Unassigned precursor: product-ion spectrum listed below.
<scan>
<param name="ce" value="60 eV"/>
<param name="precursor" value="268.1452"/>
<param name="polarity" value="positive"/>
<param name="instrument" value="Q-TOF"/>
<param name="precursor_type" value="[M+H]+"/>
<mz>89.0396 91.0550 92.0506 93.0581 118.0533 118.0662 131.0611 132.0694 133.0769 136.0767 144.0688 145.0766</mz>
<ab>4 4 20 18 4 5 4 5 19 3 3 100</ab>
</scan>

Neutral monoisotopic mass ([M+H]+): 268.1452 - 1.0073 = 267.1379 Da
Against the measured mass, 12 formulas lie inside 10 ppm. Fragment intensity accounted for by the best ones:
C13H18FN3O2 -1.4 ppm, 100%
C16H17N3O +2.9 ppm, 100%
C9H14FN9 +8.6 ppm, 98%
C13H21N3OS -9.8 ppm, 100%
Candidates C16H17N3O and C13H18FN3O2 share identical fragment coverage; final call C16H17N3O (+2.9 ppm, RDBE 10).
Taking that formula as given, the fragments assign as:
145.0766 C9H9N2+, loss of C7H9NO
133.0769 C8H9N2+, loss of C8H9NO
132.0694 C8H8N2+, loss of C8H10NO
93.0581 C6H7N+, loss of C10H11N2O
92.0506 C6H6N+, loss of C10H12N2O
Here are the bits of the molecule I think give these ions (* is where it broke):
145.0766 *Cc1cnc2cc(C)ccn12
133.0769 *c1cnc2cc(C)ccn12
132.0694 *c1cnc2cc(C)ccn12
93.0581 *Nc1cccc(*)c1
Taken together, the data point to Cc1ccn2c(CNc3cccc(CO)c3)cnc2c1 (C16H17N3O).
